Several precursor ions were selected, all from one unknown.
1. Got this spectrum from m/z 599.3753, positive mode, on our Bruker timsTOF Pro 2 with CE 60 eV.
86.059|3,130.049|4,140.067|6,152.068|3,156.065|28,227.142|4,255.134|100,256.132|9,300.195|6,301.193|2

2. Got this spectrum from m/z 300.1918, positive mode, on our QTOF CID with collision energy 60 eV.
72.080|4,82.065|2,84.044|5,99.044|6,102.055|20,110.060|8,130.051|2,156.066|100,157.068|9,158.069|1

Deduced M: 299.1840 from 599.3753 as [2M+H]+, 299.1845 from 300.1918 as [M+H]+.
- Formula: C14H25N3O4
- Product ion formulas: from the [2M+H]+ precursor, 255.134 C12H19N2O4+, 156.065 C7H10NO3+, 130.049 C5H8NO3+
- What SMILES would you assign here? CC(C)N1CC(C(=O)N(CCN(C)C)CC(=O)O)CC1=O
